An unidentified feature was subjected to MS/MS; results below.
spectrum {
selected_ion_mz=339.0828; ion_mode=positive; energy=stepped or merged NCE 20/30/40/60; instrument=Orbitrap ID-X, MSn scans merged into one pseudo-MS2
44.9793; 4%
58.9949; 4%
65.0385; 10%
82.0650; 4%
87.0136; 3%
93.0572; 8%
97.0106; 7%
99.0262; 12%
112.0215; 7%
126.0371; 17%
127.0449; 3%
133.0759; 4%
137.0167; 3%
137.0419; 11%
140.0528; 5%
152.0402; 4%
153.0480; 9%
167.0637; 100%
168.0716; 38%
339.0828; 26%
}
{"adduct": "[M+H]+", "fragments": "168.0716 C8H12N2S+, 167.0637 C8H11N2S+, 153.0480 C7H9N2S+, 137.0419 C8H9S+, 126.0371 C6H8NS+, 99.0262 C5H7S+, 97.0106 C5H5S+, 65.0385 C5H5+", "formula": "C15H18N2O3S2", "rdbe": "8", "smiles": "CCc1ccc(C(C)=NNS(=O)(=O)c2ccc(OC)cc2)s1"}
